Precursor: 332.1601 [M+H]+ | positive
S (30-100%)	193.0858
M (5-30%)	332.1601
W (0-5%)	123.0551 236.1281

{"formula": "C17H21N3O4", "groups": "amide; benzene ring", "smiles": "CCOc1ccc(C(=O)NCCn2ncccc2=O)cc1OCC", "instrument": "Orbitrap ID-X", "collision_energy": "NCE 15%"}
